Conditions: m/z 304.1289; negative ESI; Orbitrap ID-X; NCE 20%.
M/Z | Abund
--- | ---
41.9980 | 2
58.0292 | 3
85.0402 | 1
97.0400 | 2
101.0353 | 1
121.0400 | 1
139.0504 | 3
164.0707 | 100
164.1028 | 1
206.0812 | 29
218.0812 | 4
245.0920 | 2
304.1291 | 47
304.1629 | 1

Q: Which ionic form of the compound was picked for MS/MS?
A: [M-H]-
Q: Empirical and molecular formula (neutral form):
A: C15H19N3O4
Q: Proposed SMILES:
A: CCOC(=O)c1ccccc1NC(=O)CC1NCCNC1=O
